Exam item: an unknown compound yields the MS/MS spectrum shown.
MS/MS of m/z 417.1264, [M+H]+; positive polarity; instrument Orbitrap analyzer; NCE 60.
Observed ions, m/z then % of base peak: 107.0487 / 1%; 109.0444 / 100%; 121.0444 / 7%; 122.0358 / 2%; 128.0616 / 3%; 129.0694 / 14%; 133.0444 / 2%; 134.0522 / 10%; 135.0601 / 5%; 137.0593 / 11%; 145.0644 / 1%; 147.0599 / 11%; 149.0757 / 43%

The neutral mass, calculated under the [M+H]+ assumption, is 417.1264 - 1.0073 = 416.1191 Da.
Elemental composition C21H21FN2O4S (-3.6 ppm, RDBE 12), picked from 111 formulas within 5 ppm.
Proposed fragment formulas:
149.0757 C10H10F+, loss of C11H12N2O4S
147.0599 C10H8F+, loss of C11H14N2O4S
135.0601 C9H8F+, loss of C12H14N2O4S
134.0522 C9H7F+, loss of C12H15N2O4S
129.0694 C10H9+, loss of C11H13FN2O4S
128.0616 C10H8+, loss of C11H14FN2O4S
121.0444 C8H6F+, loss of C13H16N2O4S
109.0444 C7H6F+, loss of C14H16N2O4S; fluorobenzyl
With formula C21H21FN2O4S, the structure that explains the spectrum is COc1cc(Cc2noc(C3(Cc4ccccc4F)CC3)n2)ccc1S(C)(=O)=O.
